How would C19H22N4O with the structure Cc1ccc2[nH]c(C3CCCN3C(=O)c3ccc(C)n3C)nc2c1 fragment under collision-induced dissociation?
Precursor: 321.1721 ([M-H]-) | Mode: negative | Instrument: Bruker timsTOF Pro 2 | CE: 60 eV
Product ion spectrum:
144.069 | 15 C9H8N2-; 145.077 | 16 C9H9N2-; 169.077 | 3 C11H9N2-; 170.084 | 14 C11H10N2-; 171.093 | 100 C11H11N2-; 181.078 | 11 C12H9N2-
CCS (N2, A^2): 180.2
